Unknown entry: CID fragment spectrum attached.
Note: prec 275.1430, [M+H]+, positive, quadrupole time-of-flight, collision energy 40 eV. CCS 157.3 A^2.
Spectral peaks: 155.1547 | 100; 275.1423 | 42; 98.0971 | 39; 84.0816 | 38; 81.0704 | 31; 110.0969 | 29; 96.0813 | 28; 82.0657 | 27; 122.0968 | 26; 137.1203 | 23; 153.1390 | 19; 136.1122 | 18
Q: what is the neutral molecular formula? C12H22N2O3S
Give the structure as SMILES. CCN1CCC2CCC(C1)N2C(=O)CS(C)(=O)=O
